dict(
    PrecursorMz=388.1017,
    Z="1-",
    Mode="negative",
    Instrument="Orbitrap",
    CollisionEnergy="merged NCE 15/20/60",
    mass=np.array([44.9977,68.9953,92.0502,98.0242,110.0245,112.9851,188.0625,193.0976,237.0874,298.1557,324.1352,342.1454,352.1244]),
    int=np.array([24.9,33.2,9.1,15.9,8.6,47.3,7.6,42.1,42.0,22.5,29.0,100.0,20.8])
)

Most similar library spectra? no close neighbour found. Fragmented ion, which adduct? [M+Cl]-. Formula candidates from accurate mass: C15H20FN5O2S (+0.4 ppm), C12H24ClF4N3S (+2.1 ppm), C9H23Cl2F2N7O (+3.9 ppm); 33 CHNOPSFCl formulas within 5 ppm. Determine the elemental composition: C15H20FN5O2S. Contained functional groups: sulfonamide; benzene ring; piperazine; pyrimidine; aryl fluoride. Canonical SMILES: O=S(=O)(NC(C)C)N1CCN(c2ncnc3c(F)cccc23)CC1.
